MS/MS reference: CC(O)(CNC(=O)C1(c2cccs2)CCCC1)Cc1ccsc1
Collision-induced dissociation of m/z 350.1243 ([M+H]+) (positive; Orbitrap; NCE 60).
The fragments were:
major (> 30 %) | 151.058 [C9H11S+]	137.042 [C8H9S+]	97.010 [C5H5S+]
moderate (5–30 %) | 103.054	67.054 [C5H7+]	58.995
minor (≤ 5 %) | 135.026 [C8H7S+]
